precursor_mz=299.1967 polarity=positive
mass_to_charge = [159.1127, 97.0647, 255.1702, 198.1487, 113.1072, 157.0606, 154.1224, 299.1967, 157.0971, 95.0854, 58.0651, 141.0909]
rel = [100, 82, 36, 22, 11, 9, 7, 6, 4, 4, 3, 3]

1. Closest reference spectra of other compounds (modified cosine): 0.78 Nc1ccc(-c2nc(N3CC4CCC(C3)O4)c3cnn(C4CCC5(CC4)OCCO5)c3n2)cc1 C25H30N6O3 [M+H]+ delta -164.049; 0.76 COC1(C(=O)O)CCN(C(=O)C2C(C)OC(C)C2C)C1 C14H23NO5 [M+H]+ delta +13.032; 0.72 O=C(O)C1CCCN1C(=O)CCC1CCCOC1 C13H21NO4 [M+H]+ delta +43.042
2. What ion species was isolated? [M+H]+
3. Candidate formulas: C15H26N2O4 (+0.6 ppm), C16H22N6 (-3.9 ppm), C18H25F3 (-4.7 ppm); 8 CHNOPSFCl formulas within 5 ppm
4. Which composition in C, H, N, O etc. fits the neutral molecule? C15H26N2O4
5. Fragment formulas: 255.1702 C13H23N2O3+, 159.1127 C7H15N2O2+, 97.0647 C6H9O+
6. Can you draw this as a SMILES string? CC1OC(C)C(C(=O)N2CCCN(CC(=O)O)CC2)C1C
7. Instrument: Orbitrap ID-X
8. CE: NCE 30
